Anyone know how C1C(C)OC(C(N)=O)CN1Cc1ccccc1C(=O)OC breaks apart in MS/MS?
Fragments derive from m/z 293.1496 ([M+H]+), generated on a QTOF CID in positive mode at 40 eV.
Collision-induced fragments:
mass 91.055 | ab 49 | ann C7H7+
mass 119.050 | ab 65 | ann C8H7O+
mass 132.045 | ab 2 | ann C8H6NO+
mass 134.060 | ab 2 | ann C8H8NO+
mass 146.061 | ab 4 | ann C9H8NO+
mass 149.060 | ab 100 | ann C9H9O2+
mass 174.092 | ab 10 | ann C11H12NO+
Ion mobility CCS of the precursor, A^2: 167.3
